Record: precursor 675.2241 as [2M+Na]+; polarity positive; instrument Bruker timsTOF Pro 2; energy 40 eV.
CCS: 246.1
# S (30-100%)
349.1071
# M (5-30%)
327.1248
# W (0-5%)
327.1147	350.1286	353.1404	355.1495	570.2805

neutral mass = 326.1179
formula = C17H15FN4O2
rdbe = 12
